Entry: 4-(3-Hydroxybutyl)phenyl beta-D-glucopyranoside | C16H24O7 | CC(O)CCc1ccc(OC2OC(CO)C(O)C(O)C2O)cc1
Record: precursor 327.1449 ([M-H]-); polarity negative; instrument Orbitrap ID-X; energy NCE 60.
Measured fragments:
44.9978 (17) "CHO2-"
55.0186 (29) "C3H3O-"
57.0342 (12) "C3H5O-"
59.0135 (100) "C2H3O2-"
71.0135 (36) "C3H3O2-"
85.0293 (19) "C4H5O2-"
106.0421 (21) "C7H6O-"
165.0921 (83) "C10H13O2-"
